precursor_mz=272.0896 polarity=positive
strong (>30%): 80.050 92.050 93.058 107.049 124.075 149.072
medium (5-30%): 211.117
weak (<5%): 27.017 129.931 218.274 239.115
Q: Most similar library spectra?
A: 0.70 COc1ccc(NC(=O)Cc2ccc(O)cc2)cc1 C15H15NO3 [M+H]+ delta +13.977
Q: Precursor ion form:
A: [M+Na]+
Q: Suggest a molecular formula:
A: C13H15NO4
Q: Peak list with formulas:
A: 124.075 C7H10NO+; 107.049 C7H7O+; 93.058 C6H7N+; 92.050 C6H6N+; 80.050 C5H6N+
Q: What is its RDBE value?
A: 7
Q: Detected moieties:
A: carboxylic acid, amide, methoxy, benzene ring
Q: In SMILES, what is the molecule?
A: COc1cccc(C(=O)NC2(CC(=O)O)CC2)c1
Q: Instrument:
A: Bruker timsTOF Pro 2
Q: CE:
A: 40 eV
Q: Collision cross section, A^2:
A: 228.6
